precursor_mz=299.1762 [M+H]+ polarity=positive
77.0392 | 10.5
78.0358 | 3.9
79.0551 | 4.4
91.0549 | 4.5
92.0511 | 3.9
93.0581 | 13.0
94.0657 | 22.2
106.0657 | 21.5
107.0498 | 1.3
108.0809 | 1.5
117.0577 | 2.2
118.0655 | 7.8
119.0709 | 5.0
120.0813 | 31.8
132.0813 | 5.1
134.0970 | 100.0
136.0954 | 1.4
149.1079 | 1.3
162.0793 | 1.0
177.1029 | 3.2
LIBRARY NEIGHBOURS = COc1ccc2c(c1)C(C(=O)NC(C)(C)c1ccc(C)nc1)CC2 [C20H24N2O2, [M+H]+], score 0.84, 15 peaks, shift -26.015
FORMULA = C18H22N2O2
DIAGNOSTIC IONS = 77.0392 = phenyl
SMILES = c1(C)ccc(C(C)(C)NC(=O)CCOc2ccccc2)cn1
INSTRUMENT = Bruker timsTOF Pro 2
COLLISION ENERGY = 60 eV
CCS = 166.1
